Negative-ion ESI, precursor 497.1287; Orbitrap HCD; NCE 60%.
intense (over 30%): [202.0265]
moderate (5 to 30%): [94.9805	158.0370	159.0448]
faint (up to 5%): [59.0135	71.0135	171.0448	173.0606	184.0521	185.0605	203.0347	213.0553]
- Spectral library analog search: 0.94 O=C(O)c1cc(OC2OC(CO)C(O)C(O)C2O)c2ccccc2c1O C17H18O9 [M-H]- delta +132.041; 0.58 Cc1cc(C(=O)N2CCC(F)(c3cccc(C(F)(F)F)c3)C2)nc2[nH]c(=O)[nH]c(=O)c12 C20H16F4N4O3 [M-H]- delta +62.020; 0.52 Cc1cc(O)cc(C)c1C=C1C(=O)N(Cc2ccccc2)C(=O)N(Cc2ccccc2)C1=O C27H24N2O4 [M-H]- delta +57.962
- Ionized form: [M-H]-
- Formula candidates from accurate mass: C12H32ClN8O5PS2 (-0.7 ppm), C22H28ClF4O4P (+2.0 ppm), C22H26O13 (-2.7 ppm); 230 CHNOPSFCl formulas within 5 ppm
- Proposed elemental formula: C22H26O13
- Neutral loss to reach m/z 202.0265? C11H19O9
- Compound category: Organooxygen compounds / Carbohydrates and carbohydrate conjugates
- Structure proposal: O(c1cc(C(=O)O)c(O)c2ccccc12)C1OC(COC2OCC(O)C(O)C2O)C(O)C(O)C1O
